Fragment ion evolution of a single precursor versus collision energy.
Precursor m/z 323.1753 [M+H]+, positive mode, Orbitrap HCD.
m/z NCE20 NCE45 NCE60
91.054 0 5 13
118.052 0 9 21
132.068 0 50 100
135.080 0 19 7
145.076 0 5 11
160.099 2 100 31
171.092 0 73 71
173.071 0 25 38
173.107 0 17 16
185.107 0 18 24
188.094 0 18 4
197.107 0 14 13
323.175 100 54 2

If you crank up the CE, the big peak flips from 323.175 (C20H23N2O2+) to 132.068 (C8H8N2+).
Fragments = 197.107 C13H13N2+; 188.094 C11H12N2O+; 185.107 C12H13N2+; 173.107 C11H13N2+; 173.071 C10H9N2O+; 171.092 C11H11N2+; 160.099 C10H12N2+; 145.076 C9H9N2+
Formula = C20H22N2O2
Smiles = Cc1ccccc1OCCn1c(C2CCCO2)nc2ccccc21
